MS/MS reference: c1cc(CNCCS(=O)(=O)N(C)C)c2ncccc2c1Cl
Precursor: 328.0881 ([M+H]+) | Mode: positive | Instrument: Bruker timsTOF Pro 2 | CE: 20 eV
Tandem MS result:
**s, >30%** 176.027 [C10H7ClN+]	283.031 [C12H12ClN2O2S+]	328.089 [C14H19ClN3O2S+]
**m, 5-30%** 205.053 [C11H10ClN2+]
Collision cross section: 168.9
